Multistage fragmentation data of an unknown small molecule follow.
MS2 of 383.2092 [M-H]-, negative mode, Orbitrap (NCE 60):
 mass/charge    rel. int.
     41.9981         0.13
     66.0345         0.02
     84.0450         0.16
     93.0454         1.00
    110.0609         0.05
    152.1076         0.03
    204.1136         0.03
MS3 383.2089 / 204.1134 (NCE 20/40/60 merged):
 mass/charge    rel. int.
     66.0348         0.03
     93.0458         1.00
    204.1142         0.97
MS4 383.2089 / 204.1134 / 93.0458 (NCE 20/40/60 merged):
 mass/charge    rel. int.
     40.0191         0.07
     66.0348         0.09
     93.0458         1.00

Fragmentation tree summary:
C21H27N4O3-, minus C10H13NO2 gives C11H14N3O-, minus C6H9NO gives C5H5N2-
Q: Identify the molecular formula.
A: C21H28N4O3
Q: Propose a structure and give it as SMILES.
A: O=C(Nc1ccccn1)C1CCN(C(=O)C2CCN(C(=O)C3CC3)CC2)CC1
